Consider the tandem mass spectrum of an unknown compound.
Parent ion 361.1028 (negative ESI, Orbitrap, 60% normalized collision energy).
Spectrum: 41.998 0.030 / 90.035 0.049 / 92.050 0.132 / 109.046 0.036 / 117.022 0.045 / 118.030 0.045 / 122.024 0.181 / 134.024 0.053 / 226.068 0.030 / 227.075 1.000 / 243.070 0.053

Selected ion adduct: [M-H]-. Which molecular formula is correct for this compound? C18H19FN2O3S. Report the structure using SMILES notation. C1CCCN1S(=O)(=O)c1ccc(NC(=O)c2ccc(F)c(C)c2)cc1.
